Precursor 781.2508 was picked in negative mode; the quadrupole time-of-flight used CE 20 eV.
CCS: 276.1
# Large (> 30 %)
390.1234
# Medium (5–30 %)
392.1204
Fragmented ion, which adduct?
[2M-H]-
From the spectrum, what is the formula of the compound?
C19H22ClN3O4
Determine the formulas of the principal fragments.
390.1234 C19H21ClN3O4-
